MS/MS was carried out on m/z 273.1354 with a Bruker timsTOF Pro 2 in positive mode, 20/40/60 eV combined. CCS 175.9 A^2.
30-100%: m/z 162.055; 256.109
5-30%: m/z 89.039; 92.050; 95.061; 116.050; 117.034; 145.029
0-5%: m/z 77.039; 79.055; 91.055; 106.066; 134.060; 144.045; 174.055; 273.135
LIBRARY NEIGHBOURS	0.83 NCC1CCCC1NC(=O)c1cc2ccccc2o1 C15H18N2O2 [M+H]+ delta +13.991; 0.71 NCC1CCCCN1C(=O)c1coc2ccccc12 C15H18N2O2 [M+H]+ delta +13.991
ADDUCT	[M+H]+
NEUTRAL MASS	272.1273
FORMULA	C14H16N4O2
FRAGMENTS	256.109 C14H14N3O2+, 162.055 C9H8NO2+, 145.029 C9H5O2+, 117.034 C8H5O+, 116.050 C8H6N+, 95.061 C5H7N2+, 92.050 C6H6N+, 89.039 C7H5+
DIAGNOSTIC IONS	77.039 = phenyl
SMILES	CCc1[nH]ncc1NC(=O)c1cccc(C(N)=O)c1C
